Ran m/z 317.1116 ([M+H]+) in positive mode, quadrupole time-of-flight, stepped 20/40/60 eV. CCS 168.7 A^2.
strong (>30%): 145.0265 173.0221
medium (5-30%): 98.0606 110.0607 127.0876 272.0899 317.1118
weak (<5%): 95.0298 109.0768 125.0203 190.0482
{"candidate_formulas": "C11H16F4N2O4 (-0.9 ppm), C14H15F3N2O3 (+2.7 ppm), C9H16N8O3S (-7.2 ppm), C13H17FN2O6 (-8.7 ppm); 60 CHNOPSFCl formulas within 10 ppm", "formula": "C14H15F3N2O3", "fragments": "272.0899 C13H13F3NO2+, 145.0265 C7H4F3+, 98.0606 C5H8NO+", "neutral_losses": "CH3NO (formamide (or NH3 + CO)) to 272.0899", "smiles": "NC(=O)C1(O)CCN(C(=O)c2ccc(F)c(C(F)F)c2)CC1"}
